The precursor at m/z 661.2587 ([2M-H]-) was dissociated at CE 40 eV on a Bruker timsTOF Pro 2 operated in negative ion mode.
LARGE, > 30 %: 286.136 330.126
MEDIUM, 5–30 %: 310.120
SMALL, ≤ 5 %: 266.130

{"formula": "C17H18FN3O3", "groups": "carboxylic acid; amide; benzene ring; pyrazole; aryl fluoride", "smiles": "Cc1nn(C)c(C)c1C(=O)N1CCc2c(F)ccc(C(=O)O)c2C1"}
